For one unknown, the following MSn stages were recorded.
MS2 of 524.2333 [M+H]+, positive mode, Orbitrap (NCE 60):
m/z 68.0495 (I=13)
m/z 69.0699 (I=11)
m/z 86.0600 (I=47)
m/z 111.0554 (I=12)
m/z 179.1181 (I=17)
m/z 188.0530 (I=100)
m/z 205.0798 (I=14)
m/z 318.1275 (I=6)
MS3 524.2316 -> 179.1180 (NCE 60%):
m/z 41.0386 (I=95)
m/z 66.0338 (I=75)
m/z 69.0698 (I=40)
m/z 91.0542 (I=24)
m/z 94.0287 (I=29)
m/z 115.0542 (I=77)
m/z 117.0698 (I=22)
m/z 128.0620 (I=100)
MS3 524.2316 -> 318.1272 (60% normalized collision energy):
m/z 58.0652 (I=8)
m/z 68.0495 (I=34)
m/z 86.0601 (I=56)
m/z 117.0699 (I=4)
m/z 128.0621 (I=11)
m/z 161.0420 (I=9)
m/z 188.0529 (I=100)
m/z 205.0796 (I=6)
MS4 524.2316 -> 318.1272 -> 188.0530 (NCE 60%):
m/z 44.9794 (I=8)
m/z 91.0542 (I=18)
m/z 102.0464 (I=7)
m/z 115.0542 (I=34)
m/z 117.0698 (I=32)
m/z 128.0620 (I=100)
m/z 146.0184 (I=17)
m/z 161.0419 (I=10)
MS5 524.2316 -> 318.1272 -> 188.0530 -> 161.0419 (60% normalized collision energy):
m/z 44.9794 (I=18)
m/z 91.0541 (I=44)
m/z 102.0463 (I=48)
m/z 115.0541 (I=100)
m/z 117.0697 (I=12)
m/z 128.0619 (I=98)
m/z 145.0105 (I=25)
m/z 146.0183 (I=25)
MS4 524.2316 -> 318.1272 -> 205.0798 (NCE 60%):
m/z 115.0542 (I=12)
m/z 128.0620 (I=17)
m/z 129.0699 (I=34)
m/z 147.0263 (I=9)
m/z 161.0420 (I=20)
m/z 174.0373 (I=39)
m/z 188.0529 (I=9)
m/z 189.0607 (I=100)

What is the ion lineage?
C27H34N5O4S+ -(C17H19N3O3S)-> C10H15N2O+
C27H34N5O4S+ -(C11H14N2O2)-> C16H20N3O2S+ -(C5H10N2O2)-> C11H10NS+ -(CHN)-> C10H9S+
C27H34N5O4S+ -(C11H14N2O2)-> C16H20N3O2S+ -(C5H7NO2)-> C11H13N2S+
1. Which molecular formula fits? C27H33N5O4S
2. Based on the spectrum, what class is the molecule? Carboxylic acids and derivatives / Amino acids, peptides, and analogues
3. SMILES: C1(O)CC(C(=O)NCc2ccc(-c3scnc3C)cc2)N(C(=O)C(NC(=O)C2(C#N)CC2)C(C)(C)C)C1
